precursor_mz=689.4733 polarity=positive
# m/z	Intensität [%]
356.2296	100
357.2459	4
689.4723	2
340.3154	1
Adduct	[2M+Na]+
Formula	C19H31N3O2
Instrument	Bruker timsTOF Pro 2
Collision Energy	stepped 20/40/60 eV
Ccs	264.9
